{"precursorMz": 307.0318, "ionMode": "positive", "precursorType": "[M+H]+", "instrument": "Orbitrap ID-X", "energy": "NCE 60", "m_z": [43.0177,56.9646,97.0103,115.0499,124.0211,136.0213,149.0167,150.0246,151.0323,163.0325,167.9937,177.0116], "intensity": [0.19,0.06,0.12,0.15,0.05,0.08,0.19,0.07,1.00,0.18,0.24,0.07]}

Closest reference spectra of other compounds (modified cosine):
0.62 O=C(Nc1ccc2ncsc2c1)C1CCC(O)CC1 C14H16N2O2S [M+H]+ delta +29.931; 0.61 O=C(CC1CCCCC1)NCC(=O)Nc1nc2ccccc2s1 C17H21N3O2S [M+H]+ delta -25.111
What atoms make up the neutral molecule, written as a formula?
C12H10N4O2S2
What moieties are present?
amide, thioether, benzene ring, thiazole
Which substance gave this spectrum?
N-(1,3-benzothiazol-2-yl)-2-[(5-methyl-1,3,4-oxadiazol-2-yl)sulfanyl]acetamide
Predicted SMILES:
Cc1nnc(SCC(=O)Nc2nc3ccccc3s2)o1
